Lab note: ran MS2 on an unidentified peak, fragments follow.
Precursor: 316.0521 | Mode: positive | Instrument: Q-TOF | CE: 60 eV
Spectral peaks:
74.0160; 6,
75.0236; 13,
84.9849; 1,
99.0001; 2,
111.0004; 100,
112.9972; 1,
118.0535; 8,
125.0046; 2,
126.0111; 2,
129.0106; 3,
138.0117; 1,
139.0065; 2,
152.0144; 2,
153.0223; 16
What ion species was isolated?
[M+H]+
Top-ranked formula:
C12H14ClN3O3S
Annotated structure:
CCS(=O)(=O)NC(C)c1nc(-c2cccc(Cl)c2)no1
